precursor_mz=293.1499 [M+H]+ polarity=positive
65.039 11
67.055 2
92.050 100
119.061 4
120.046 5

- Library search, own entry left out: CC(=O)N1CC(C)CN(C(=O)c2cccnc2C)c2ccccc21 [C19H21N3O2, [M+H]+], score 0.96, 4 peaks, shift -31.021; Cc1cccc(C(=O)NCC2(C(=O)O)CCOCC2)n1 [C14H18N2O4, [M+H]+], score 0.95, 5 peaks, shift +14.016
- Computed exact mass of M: 292.1423
- Candidate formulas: C15H26ClFS (-0.5 ppm), C15H20N2O4 (+1.1 ppm), C13H25O5P (-4.6 ppm), C15H23ClF2O (+7.1 ppm), C13H19F3N2O2 (+9.5 ppm); 23 CHNOPSFCl formulas within 10 ppm
- Anyone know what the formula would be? C15H20N2O4
- Calc. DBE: 7
- Groups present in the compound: carboxylic acid; amide; pyridine
- Give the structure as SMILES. C(CC(=O)O)N(C(=O)c1cccc(C)n1)C1CCOCC1
- Which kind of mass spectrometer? Bruker timsTOF Pro 2
- Energy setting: 60 eV
- Collision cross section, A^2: 165.8
